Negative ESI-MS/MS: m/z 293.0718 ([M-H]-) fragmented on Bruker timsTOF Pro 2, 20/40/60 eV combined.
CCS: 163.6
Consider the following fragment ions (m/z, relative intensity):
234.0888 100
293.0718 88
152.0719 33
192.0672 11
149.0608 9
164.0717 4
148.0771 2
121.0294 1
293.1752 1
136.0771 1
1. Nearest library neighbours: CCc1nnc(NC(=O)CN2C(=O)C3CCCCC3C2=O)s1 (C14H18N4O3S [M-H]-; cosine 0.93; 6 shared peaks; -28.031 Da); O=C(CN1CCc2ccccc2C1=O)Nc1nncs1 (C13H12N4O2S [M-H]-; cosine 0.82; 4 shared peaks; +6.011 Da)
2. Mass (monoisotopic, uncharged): 294.0787
3. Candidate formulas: C12H14N4O3S (+1.4 ppm), C14H15ClF4 (-2.6 ppm), C11H16ClFN2O4 (+2.8 ppm), C11H17Cl2FN4 (-8.0 ppm); 49 CHNOPSFCl formulas within 10 ppm
4. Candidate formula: C12H14N4O3S
5. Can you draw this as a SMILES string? O=C(CN1C(=O)C2CCCCC2C1=O)Nc1nncs1
